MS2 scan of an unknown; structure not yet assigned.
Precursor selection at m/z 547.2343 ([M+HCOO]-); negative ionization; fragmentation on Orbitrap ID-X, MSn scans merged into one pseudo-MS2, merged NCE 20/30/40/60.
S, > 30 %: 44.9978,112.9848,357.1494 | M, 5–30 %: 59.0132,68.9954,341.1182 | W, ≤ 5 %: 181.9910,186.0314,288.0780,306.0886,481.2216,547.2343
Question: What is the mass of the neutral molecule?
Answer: 502.2367
Question: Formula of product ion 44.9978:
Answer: CHO2-
Question: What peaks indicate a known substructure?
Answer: 59.0132 = acetate or sugar cross-ring ion
Question: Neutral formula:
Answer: C28H35FO7
Question: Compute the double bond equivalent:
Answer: 11
Question: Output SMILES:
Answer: CC(=O)OCC(=O)C12OC3(CCCC3)OC1CC1C3CCC4=CC(=O)C=CC4(C)C3(F)C(O)CC12C
Question: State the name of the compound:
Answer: amcinonide
